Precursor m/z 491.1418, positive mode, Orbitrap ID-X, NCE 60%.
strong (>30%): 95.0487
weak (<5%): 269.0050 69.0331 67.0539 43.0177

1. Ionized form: [M+H]+
2. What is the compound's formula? C22H26N4O5S2
3. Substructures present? amide, sulfonamide, piperidine, furan, thiophene
4. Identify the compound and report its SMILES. Cc1ccc(CNC(=O)C2CCN(S(=O)(=O)c3cc(-c4noc(C5CC5)n4)sc3C)CC2)o1
